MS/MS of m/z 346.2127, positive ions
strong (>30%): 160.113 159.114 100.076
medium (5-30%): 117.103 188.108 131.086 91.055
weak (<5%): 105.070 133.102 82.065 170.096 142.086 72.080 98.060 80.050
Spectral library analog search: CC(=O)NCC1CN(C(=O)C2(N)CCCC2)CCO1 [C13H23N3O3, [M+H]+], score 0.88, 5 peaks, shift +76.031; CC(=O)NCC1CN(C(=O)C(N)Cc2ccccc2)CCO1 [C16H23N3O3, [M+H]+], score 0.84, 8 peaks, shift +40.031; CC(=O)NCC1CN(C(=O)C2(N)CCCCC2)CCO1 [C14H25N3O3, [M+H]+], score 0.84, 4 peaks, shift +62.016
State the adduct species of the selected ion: [M+H]+
Predicted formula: C19H27N3O3
Fragment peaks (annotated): 188.108 C12H14NO+, 160.113 C11H14N+, 159.114 C7H15N2O2+, 131.086 C10H11+, 117.103 C5H13N2O+, 105.070 C8H9+, 100.076 C5H10NO+, 91.055 C7H7+
What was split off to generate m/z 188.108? C7H14N2O2
Which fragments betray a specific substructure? 100.076 = methylene-morpholinium
Molecular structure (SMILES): c1cccc(C2(C(=O)N3CCOC(CNC(C)=O)C3)CCNCC2)c1
Instrument: Bruker timsTOF Pro 2
Which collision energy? 40 eV
CCS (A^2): 176.9
